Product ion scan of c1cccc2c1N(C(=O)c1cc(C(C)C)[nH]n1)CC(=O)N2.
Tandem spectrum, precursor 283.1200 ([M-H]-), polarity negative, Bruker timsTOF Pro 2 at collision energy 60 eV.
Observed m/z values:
tall: 117.0465 145.0407
medium: 132.0337 133.0415 109.0769 179.0486 93.0457 221.0821
short: 249.0755 168.0554 94.0537 142.0428 147.0554
Ion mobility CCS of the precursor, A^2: 169.6
